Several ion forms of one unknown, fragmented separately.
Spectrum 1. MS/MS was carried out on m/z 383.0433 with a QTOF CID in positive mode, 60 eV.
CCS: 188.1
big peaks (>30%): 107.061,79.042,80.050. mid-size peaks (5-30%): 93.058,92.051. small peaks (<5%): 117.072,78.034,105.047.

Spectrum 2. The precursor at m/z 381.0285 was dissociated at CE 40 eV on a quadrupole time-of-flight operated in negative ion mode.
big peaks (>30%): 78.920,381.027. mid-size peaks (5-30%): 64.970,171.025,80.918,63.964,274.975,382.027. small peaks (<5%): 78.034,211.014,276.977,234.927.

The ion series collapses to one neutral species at 382.0360 from 383.0433 as [M+H]+, 382.0358 from 381.0285 as [M-H]-.
Determine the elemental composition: C16H19BrN2O2S. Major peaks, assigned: from the [M-H]- precursor, 274.975 C10H12BrO2S-; 78.920 Br-; 78.034 C5H4N-; 64.970 HO2S-; 63.964 O2S-. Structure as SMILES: Cc1cc(S(=O)(=O)NCc2cccnc2)c(C(C)C)cc1Br. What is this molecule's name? 4-bromo-5-methyl-2-(propan-2-yl)-N-[(pyridin-3-yl)methyl]benzene-1-sulfonamide.
